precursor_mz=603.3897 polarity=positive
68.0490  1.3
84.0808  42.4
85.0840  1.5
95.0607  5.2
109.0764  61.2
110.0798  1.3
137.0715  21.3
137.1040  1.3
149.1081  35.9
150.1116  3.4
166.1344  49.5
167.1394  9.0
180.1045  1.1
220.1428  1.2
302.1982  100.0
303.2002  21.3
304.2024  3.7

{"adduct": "[2M+H]+", "neutral_mass": "301.1903", "formula": "C16H23N5O", "fragments": "302.1982 C16H24N5O+, 166.1344 C9H16N3+, 149.1081 C9H13N2+, 109.0764 C6H9N2+, 84.0808 C5H10N+", "smiles": "Cc1n[nH]c(C)c1CC(=O)N1CCCCC1c1cnn(C)c1", "instrument": "Bruker timsTOF Pro 2", "collision_energy": "60 eV", "ccs": "250.6"}
